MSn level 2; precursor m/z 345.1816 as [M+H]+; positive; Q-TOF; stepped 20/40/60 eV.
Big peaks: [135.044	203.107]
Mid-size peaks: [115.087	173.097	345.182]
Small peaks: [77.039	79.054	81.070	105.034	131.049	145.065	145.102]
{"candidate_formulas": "C13H30Cl2N4O2 (-0.7 ppm), C19H24N2O4 (+2.1 ppm), C10H29N6O3PS (-4.7 ppm), C16H25F5O2 (-9.1 ppm); 53 CHNOPSFCl formulas within 10 ppm", "formula": "C19H24N2O4", "precursor_ion": "C19H25N2O4+", "fragments": "203.107 C13H15O2+, 173.097 C12H13O+, 135.044 C8H7O2+", "smiles": "O=C1NCCCC1NC(=O)C1(c2ccc3c(c2)OCO3)CCCCC1", "name": "1-(1,3-dioxaindan-5-yl)-N-(2-oxopiperidin-3-yl)cyclohexane-1-carboxamide"}
